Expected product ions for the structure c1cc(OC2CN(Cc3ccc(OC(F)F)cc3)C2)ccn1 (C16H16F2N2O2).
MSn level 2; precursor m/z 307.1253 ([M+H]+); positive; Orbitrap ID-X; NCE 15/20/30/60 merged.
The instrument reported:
107.049: 100, 157.046: 61, 307.125: 34, 252.083: 21, 212.088: 13
